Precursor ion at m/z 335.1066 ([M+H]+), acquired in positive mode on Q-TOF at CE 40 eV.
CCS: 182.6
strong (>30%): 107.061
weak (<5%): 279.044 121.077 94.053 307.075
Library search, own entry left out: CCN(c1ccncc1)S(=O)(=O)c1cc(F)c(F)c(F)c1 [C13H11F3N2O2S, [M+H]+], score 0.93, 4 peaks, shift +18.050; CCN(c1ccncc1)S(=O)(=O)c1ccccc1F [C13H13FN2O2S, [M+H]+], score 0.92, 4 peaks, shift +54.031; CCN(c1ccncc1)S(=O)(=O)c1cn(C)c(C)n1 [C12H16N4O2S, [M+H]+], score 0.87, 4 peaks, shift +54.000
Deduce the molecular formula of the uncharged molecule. C16H18N2O4S
In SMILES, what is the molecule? CCOC(=O)c1ccc(S(=O)(=O)N(CC)c2ccncc2)cc1
